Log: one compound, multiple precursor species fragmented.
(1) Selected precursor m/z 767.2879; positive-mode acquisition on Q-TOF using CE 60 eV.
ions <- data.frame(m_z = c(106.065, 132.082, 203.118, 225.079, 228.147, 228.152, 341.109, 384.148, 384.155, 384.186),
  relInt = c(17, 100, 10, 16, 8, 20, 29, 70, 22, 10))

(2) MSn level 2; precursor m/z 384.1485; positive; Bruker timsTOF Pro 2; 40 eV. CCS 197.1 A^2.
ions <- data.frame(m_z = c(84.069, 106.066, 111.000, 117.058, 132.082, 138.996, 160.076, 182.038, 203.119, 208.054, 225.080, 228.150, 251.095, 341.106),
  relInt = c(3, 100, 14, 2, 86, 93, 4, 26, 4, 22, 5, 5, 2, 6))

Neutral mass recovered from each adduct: 383.1403 from 767.2879 as [2M+H]+; 383.1412 from 384.1485 as [M+H]+.
1. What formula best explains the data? C21H22ClN3O2
2. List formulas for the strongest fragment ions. from the [M+H]+ precursor, 208.054 C11H11ClNO+; 182.038 C9H9ClNO+; 138.996 C7H4ClO+; 132.082 C9H10N+; 106.066 C7H8N+
3. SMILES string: O=C1Nc2ccccc2CCC1N1CCN(C(=O)c2cccc(Cl)c2)CC1
